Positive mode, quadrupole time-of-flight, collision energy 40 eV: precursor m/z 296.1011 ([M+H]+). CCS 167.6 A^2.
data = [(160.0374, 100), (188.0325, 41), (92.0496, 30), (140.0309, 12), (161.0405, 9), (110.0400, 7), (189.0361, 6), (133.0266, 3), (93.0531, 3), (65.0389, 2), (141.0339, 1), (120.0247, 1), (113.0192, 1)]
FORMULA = C14H12F3N3O
NAME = 2-methyl-N-[(pyridin-2-yl)methyl]-6-(trifluoromethyl)pyridine-3-carboxamide
SMILES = Cc1nc(C(F)(F)F)ccc1C(=O)NCc1ccccn1
